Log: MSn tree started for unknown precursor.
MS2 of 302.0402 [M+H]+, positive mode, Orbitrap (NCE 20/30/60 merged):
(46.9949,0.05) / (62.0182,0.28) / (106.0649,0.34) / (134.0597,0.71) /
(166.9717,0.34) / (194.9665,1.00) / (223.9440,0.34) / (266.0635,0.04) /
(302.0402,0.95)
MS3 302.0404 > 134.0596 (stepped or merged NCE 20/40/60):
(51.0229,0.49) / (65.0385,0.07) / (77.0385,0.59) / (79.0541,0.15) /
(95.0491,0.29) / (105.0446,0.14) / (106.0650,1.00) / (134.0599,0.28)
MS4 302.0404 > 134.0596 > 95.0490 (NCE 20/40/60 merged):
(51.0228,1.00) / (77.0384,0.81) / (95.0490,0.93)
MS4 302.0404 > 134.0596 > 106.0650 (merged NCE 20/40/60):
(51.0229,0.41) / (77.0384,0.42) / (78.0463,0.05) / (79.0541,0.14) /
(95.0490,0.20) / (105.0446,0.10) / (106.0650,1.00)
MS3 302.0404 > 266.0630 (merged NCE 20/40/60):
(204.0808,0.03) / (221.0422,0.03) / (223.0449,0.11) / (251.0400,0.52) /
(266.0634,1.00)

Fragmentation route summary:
C16H13ClNOS+ -(C8H5ClS)-> C8H8NO+ -(C2HN)-> C6H7O+
C16H13ClNOS+ -(C8H5ClS)-> C8H8NO+ -(CO)-> C7H8N+
C16H13ClNOS+ -(ClH)-> C16H12NOS+
Formula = C16H12ClNOS
Smiles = c12ccccc1sc(C(=O)N(C)c1ccccc1)c2Cl
